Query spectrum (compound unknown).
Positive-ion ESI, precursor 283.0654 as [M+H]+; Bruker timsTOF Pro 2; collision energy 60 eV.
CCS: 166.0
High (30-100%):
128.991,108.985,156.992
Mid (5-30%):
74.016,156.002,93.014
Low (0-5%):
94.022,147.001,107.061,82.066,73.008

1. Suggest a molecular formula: C13H12ClFN2O2
2. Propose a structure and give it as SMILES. Cc1noc(C)c1CNC(=O)c1ccc(Cl)c(F)c1
